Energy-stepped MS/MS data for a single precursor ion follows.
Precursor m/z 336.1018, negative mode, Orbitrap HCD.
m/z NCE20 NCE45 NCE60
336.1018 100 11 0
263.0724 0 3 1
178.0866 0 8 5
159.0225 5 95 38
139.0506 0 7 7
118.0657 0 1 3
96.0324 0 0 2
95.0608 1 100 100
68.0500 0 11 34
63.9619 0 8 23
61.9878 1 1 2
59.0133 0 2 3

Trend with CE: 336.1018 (C15H18N3O4S-) dominant early, 95.0608 (C5H7N2-) dominant late.
Q: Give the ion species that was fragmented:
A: [M-H]-
Q: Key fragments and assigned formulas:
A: 159.0225 C5H7N2O2S-; 95.0608 C5H7N2-; 63.9619 O2S-
Q: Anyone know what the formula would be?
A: C15H19N3O4S
Q: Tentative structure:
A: Cc1cnn(C)c1S(=O)(=O)Nc1ccc(CCCC(=O)O)cc1
